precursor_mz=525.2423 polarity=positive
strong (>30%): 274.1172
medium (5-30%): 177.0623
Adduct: [2M+Na]+
Neutral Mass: 251.1270
Formula: C12H17N3O3
Precursor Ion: C24H34N6NaO6+
Fragments: 274.1172 C12H17N3NaO3+
Instrument: Bruker timsTOF Pro 2
Collision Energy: 40 eV
Ccs: 214.8
